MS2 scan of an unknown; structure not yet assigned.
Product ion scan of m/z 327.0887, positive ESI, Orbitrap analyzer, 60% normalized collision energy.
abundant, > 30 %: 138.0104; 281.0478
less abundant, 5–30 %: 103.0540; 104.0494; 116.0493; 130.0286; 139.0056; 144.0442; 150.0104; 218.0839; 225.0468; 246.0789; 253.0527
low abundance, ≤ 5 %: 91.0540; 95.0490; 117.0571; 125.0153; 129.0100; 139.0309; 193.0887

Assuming [M+H]+, what neutral mass results? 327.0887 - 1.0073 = 326.0814 Da.
Formula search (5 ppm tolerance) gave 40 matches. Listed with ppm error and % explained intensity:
C8H13ClF2N8O2 -1.2 ppm, 87%
C17H15N2O3P -1.9 ppm, 94%
C18H15ClN2O2 -2.4 ppm, 100%
C13H12F2N4O4 -3.8 ppm, 86%
The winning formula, C18H15ClN2O2, shows a -2.4 ppm deviation and RDBE 12.
Which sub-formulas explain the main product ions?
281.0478 C16H10ClN2O+, loss of ethanol (C2H6O)
253.0527 C15H10ClN2+, loss of C3H6O2
246.0789 C16H10N2O+, loss of C2H6ClO
218.0839 C15H10N2+, loss of C3H6ClO2
125.0153 C7H6Cl+, loss of C11H10N2O2; chlorobenzyl
Rough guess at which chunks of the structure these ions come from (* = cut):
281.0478 *C(=O)c1cn(-c2ccc(Cl)cc2)nc1-c1ccccc1
253.0527 *c1cn(-c2ccc(Cl)cc2)nc1-c1ccccc1
246.0789 *C(=O)c1cn(-c2ccc(*)cc2)nc1-c1ccccc1
218.0839 *c1ccc(-n2cc(*)c(-c3ccccc3)n2)cc1
The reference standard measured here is ethyl 1-(4-chlorophenyl)-3-phenyl-1H-pyrazole-4-carboxylate, C18H15ClN2O2, CCOC(=O)c1cn(-c2ccc(Cl)cc2)nc1-c1ccccc1.
